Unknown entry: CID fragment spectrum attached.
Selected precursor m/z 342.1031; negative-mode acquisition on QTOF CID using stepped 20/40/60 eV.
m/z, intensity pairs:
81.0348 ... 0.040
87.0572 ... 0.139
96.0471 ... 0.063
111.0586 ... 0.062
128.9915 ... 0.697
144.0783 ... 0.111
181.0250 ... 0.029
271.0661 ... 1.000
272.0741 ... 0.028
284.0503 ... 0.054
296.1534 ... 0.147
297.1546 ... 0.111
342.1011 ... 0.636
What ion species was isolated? [M-H]-. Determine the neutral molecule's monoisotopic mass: 343.1099. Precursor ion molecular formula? C15H18ClFN3O3-. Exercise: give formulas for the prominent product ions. 271.0661 C12H13ClFN2O2-, 128.9915 C6H3ClF-, 87.0572 C3H7N2O-. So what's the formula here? C15H19ClFN3O3. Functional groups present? amide, imide, secondary amine, urea, benzene ring, aryl fluoride, aryl chloride. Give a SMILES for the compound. C1(NCC(=O)NC(=O)NCC)CCOC1c1ccc(Cl)c(F)c1.
